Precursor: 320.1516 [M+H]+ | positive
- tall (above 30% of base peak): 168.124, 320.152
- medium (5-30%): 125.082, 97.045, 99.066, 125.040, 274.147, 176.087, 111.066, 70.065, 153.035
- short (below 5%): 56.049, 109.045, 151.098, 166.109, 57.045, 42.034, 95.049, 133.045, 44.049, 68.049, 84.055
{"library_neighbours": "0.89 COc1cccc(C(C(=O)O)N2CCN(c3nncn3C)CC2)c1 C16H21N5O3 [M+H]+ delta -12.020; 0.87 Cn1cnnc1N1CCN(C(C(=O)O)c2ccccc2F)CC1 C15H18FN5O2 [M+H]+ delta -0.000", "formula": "C15H18FN5O2", "fragments": "274.147 C14H17FN5+, 176.087 C11H11FN+, 168.124 C7H14N5+, 125.082 C5H9N4+, 125.040 C7H6FO+, 111.066 C4H7N4+, 99.066 C3H7N4+, 97.045 C6H6F+", "diagnostic_ions": "109.045 = fluorobenzyl", "groups": "carboxylic acid, tertiary amine, benzene ring, piperazine, aryl fluoride", "smiles": "Cn1cnnc1N1CCN(C(C(=O)O)c2ccc(F)cc2)CC1", "instrument": "Orbitrap ID-X, MSn scans merged into one pseudo-MS2", "collision_energy": "stepped or merged NCE 20/30/40/60"}
